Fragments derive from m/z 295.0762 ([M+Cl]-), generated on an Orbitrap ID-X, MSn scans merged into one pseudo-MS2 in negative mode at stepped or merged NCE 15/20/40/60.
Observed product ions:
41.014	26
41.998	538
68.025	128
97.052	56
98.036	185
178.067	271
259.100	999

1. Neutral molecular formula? C13H13FN4O
2. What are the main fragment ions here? 259.100 C13H12FN4O-, 178.067 C10H9FNO-, 97.052 C3H5N4-, 68.025 C2H2N3-, 41.998 CNO-
3. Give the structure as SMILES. O=C(NCc1ncn[nH]1)C1CC1c1ccc(F)cc1
